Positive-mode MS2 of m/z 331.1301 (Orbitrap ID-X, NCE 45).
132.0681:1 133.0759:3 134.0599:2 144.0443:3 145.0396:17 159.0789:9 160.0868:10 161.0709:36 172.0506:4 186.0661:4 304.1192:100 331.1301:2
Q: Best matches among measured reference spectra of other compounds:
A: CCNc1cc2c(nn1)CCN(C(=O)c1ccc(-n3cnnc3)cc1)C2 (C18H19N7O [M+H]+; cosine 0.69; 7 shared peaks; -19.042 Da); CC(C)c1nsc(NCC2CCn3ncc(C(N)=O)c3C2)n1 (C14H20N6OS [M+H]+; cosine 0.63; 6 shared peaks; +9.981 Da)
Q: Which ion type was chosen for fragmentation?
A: [M+H]+
Q: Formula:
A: C18H14N6O
Q: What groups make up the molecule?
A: amide; benzene ring; imidazole
Q: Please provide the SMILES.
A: O=C(Nc1ccc(-n2ccnc2)cc1)c1ccc(-n2cnnc2)cc1
